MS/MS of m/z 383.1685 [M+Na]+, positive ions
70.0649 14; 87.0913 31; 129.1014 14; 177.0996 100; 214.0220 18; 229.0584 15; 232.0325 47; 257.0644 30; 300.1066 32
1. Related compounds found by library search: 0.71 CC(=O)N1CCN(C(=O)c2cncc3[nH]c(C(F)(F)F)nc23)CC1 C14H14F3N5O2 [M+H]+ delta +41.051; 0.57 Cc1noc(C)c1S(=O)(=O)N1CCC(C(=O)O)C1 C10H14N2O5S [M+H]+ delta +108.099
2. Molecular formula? C18H24N4O4
3. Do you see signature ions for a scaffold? 70.0649 = pyrrolinium (proline/pyrrolidine immonium)
4. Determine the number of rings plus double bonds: 9
5. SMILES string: NC(=O)COc1cccc(CNC(=O)N2CCCC2C(=O)NC2CC2)c1
6. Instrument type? Orbitrap ID-X
7. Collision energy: NCE 45%
